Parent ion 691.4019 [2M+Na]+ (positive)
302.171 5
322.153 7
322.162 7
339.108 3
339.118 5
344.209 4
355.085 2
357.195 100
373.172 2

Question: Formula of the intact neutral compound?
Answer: C19H27FN2O2
Question: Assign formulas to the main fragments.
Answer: 357.195 C19H27FN2NaO2+
Question: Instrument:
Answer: Bruker timsTOF Pro 2
Question: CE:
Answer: 20 eV
Question: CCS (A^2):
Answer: 258.6
